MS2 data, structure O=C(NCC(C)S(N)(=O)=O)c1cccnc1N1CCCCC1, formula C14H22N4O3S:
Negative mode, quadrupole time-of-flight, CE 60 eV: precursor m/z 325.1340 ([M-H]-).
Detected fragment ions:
MAJOR, >30%: 61.9703	63.9620	79.9819
Collision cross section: 174.7
